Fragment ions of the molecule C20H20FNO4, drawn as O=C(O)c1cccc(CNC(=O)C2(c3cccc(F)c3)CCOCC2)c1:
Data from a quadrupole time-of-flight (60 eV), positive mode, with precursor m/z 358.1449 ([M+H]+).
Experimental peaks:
109.045 100 C7H6F+
149.077 37 C10H10F+
146.053 31 C10H7F+
121.046 19 C8H6F+
135.045 16 C8H7O2+
135.061 14 C9H8F+
123.061 12 C8H8F+
134.053 12 C9H7F+
103.055 10 C8H7+
147.061 9 C10H8F+
129.070 8 C10H9+
133.045 8 C9H6F+
115.055 7 C9H7+
161.077 6 C11H10F+
77.039 4
101.039 4 C8H5+
119.050 4 C8H7O+
83.030 4
91.054 3 C7H7+
128.063 2
